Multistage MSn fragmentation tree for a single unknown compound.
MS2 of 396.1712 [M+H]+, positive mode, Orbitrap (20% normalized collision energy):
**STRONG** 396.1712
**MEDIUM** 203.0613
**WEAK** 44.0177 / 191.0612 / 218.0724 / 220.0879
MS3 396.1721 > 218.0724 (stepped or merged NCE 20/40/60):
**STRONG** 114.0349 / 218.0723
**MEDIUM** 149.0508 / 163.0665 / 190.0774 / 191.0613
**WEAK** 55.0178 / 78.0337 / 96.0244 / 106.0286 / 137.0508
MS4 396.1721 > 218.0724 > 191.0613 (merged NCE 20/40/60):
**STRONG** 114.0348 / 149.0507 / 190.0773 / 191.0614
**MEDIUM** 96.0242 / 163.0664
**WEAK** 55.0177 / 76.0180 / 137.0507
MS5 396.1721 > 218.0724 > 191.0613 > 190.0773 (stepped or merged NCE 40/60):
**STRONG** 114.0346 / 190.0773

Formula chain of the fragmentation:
C22H23FN3O3+ -(C11H14O2)-> C11H9FN3O+ -(CHN)-> C10H8FN2O+
1. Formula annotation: C22H22FN3O3
2. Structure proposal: c12nc3ccc(F)cn3c(=O)c1CN(C(=O)COc1ccc(C(C)C)cc1)CC2
